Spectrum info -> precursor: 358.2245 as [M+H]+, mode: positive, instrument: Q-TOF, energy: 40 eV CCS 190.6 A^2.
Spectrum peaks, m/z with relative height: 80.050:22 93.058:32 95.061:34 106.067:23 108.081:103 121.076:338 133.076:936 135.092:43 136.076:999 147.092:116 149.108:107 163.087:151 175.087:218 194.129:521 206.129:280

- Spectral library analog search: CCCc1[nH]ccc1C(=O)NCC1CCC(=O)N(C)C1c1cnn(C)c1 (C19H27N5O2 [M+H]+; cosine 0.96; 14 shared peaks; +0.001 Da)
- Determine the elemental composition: C19H27N5O2
- Deduced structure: CC(C)c1[nH]ccc1C(=O)NCC1CCC(=O)N(C)C1c1cnn(C)c1
